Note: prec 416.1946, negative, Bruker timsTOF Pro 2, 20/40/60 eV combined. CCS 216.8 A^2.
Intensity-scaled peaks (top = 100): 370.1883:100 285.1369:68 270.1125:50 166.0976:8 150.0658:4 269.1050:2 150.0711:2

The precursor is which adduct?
[M+HCOO]-
Neutral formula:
C19H25N5O3
Annotated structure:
Cc1noc(C2CCN(C(=O)c3ccc(NC(=O)NC(C)C)cc3)CC2)n1
